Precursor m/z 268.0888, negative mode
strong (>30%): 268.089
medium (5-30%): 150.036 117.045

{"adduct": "[M-H]-", "formula": "C15H12FN3O", "fragments": "150.036 C8H5FNO-, 117.045 C7H5N2-", "rdbe": "11", "smiles": "n1ccn2cc(C(=O)Nc3ccc(F)cc3C)ccc12", "instrument": "Orbitrap ID-X", "collision_energy": "20% (normalized)"}
